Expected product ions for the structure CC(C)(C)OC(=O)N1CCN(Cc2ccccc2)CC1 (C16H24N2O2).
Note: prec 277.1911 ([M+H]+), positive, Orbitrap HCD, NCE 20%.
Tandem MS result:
[57.070, 192] = C4H9+,[85.076, 20] = C4H9N2+,[91.054, 172] = C7H7+,[177.101, 24],[177.139, 999] = C11H17N2+,[221.129, 908] = C12H17N2O2+
